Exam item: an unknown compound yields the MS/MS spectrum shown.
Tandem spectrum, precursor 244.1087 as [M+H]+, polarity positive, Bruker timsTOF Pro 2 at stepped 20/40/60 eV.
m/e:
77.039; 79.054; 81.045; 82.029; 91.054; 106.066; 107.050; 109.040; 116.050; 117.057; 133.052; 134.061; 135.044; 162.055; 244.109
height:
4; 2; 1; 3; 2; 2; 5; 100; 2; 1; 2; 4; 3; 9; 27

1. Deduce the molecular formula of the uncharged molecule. C13H13N3O2
2. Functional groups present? amide, phenol, benzene ring, pyrazole
3. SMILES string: O=C(c1cnn(C)c1)N1Cc2ccc(O)cc2C1
